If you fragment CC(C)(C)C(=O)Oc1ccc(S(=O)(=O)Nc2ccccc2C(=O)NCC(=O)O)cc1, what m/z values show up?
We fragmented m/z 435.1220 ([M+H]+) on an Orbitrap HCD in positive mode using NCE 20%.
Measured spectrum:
**Abundant (over 30%)** 57.0698 [C4H9+] 360.0901 [C18H18NO5S+]
**Less abundant (5 to 30%)** 120.0443 [C7H6NO+] 177.0660 [C9H9N2O2+] 194.0686 [C9H10N2O3+] 276.0328 [C13H10NO4S+]
**Low abundance (up to 5%)** 149.0711 [C8H9N2O+] 206.1176
